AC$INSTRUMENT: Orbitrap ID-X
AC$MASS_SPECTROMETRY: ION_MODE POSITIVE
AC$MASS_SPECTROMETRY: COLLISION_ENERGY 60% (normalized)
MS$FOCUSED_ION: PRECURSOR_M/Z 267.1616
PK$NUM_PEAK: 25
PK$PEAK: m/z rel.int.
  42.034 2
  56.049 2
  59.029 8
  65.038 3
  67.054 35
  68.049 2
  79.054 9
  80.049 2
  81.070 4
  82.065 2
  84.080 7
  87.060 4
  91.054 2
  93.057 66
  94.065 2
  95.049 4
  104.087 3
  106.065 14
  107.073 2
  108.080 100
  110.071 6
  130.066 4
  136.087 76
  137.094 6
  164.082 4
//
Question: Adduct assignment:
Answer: [M+H]+
Question: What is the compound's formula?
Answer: C13H19FN4O
Question: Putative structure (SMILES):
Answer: Cn1nnc2c1CC(C(=O)N1CCCC1CF)CC2
